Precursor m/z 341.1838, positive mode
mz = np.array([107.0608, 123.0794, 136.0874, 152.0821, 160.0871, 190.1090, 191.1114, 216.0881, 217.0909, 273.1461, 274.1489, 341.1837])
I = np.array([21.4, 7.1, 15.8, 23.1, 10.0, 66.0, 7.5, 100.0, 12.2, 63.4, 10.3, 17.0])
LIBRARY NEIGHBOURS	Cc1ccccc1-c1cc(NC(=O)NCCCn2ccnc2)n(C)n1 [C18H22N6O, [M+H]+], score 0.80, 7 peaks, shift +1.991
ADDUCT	[M+H]+
CANDIDATE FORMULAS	C16H20N8O (+1.5 ppm), C12H25FN4O6 (+2.1 ppm), C13H30ClN4O2P (-8.7 ppm); 41 CHNOPSFCl formulas within 10 ppm
FORMULA	C16H20N8O
FRAGMENTS	273.1461 C13H17N6O+; 216.0881 C10H10N5O+; 190.1090 C9H12N5+; 152.0821 C7H10N3O+; 136.0874 C7H10N3+; 107.0608 C6H7N2+
GROUPS	urea; imidazole; pyrazole; pyrimidine
SMILES	Cc1cc(C)nc(-n2nccc2NC(=O)NCCCn2ccnc2)n1
INSTRUMENT	Bruker timsTOF Pro 2
COLLISION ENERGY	20/40/60 eV combined
CCS	175.2
